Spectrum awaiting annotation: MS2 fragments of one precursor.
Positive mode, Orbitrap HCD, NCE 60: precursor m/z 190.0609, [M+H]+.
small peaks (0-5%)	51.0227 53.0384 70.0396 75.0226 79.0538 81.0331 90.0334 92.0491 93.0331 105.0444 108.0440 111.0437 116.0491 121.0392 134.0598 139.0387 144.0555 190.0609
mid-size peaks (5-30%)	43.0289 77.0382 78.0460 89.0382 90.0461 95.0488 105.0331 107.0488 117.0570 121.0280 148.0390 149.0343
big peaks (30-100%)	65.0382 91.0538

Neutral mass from [M+H]+: 190.0609 - 1.0073 = 189.0536 Da.
5 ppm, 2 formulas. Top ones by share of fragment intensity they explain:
C9H7N3O2 -1.1 ppm, 99%
C6H11ClF3N +2.2 ppm, 0%
Result: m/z 95.0488 explained (C6H7O+, C9H7N3O2); not explained (C6H11ClF3N).
Top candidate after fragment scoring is C9H7N3O2 at -1.1 ppm with RDBE 8.
Product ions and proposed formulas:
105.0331 C7H5O+, loss of C2H3N3O; benzoyl
95.0488 C6H7O+, loss of C3HN3O
89.0382 C7H5+, loss of C2H3N3O2
78.0460 C6H6+, loss of C3H2N3O2
77.0382 C6H5+, loss of C3H3N3O2; phenyl
Bond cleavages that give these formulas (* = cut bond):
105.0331 *C(=O)c1ccc(*)cc1
78.0460 *c1ccc(*)cc1
77.0382 *c1ccc(*)cc1
We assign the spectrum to 4-(1H-1,2,3-triazol-1-yl)benzoic acid, formula C9H7N3O2, SMILES O=C(O)c1ccc(-n2ccnn2)cc1.
